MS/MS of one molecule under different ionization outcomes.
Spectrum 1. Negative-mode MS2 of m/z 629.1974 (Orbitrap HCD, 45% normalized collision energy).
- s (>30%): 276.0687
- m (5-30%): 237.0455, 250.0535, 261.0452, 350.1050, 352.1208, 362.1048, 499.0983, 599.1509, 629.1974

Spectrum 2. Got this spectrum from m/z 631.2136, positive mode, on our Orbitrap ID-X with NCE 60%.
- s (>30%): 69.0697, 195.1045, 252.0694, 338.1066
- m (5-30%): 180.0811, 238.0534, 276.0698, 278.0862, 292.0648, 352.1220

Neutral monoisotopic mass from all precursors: 630.2047 from 629.1974 as [M-H]-, 630.2063 from 631.2136 as [M+H]+.
{"formula": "C31H38N2O8S2", "fragments": "from the [M-H]- precursor, 599.1509 C29H31N2O8S2-, 276.0687 C14H14NO3S-, 250.0535 C12H12NO3S-", "smiles": "CCN1C(=CC=CC2=[N+](CCCCCC(=O)O)c3ccc(S(=O)(=O)O)cc3C2(C)C)C(C)(C)c2cc(S(=O)(=O)[O-])ccc21"}
